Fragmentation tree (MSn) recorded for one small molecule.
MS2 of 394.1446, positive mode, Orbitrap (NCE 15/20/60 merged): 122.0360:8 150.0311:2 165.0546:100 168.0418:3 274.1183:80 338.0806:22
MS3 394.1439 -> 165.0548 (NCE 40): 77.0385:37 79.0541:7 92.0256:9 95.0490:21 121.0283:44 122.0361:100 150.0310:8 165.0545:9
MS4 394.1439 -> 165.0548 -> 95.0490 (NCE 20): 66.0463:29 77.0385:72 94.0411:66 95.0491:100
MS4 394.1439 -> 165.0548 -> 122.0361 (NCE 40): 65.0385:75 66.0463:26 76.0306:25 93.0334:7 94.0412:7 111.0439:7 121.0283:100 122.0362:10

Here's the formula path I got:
C18H24N3O5S+ -(C9H15N3O2S)-> C9H9O3+ -(C3H2O2)-> C6H7O+
C18H24N3O5S+ -(C9H15N3O2S)-> C9H9O3+ -(C2H3O)-> C7H6O2+
Precursor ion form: [M+H]+
Neutral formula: C18H23N3O5S
Write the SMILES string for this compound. COc1cccc(C(=O)Nc2c3c(nn2C(C)(C)C)CS(=O)(=O)C3)c1OC
